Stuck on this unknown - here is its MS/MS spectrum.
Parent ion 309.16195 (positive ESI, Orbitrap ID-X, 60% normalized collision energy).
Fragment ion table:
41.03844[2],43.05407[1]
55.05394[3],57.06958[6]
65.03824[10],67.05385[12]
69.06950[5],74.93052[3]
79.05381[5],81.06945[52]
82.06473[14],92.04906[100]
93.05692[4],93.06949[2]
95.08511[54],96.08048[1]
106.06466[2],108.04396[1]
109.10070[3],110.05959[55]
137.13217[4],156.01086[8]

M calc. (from [M+H]+): 309.16195 - 1.0073 = 308.1547 Da
13 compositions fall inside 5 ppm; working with C16H24N2O2S (-3.8 ppm; RDBE 6).
Assign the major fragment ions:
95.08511 C7H11+, loss of C9H14N2O2S
92.04906 C6H6N+, loss of C10H19NO2S
82.06473 C5H8N+, loss of C11H17NO2S
81.06945 C6H9+, loss of C10H16N2O2S
67.05385 C5H7+, loss of C11H18N2O2S
Pretty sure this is CC1(C)CC2CC(C)(CN2S(=O)(=O)c2cccc(N)c2)C1 - formula checks out as C16H24N2O2S.
Compound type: Benzene and substituted derivatives / Benzenesulfonamides
